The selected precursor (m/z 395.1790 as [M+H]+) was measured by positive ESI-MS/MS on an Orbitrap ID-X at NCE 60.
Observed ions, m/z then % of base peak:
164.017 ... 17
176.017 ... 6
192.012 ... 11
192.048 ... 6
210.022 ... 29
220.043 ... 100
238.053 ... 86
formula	C23H26N2O2S
smiles	CCn1ccc2sc(C)c(C(=O)N3CCC(Cc4ccccc4)CC3)c2c1=O
name	3-(4-BENZYLPIPERIDINE-1-CARBONYL)-5-ETHYL-2-METHYL-4H,5H-THIENO[3,2-C]PYRIDIN-4-ONE
